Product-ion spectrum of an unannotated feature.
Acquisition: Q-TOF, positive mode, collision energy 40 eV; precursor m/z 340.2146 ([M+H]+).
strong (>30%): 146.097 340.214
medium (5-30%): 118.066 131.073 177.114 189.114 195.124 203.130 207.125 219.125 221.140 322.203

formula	C19H25N5O
smiles	CN1CCN(c2cc(N3CCCC3CO)ncn2)Cc2ccccc21
